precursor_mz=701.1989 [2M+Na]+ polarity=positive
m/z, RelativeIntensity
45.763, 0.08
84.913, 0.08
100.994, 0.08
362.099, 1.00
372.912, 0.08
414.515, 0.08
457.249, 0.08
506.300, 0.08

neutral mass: 339.1041
formula: C18H17N3O2S
instrument: Bruker timsTOF Pro 2
collision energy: 60 eV
ccs: 242.6
